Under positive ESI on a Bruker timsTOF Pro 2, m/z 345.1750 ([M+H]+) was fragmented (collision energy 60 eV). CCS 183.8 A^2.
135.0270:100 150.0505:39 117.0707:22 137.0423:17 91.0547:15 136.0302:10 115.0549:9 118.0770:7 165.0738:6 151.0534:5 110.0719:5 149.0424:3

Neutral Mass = 344.1671
Formula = C18H24N4OS
Groups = lactam; secondary amine; thioether; benzene ring; pyrazole
Smiles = C1CN(c2cnn(C)c2)C(=O)C1NC(C)Cc1ccccc1SC
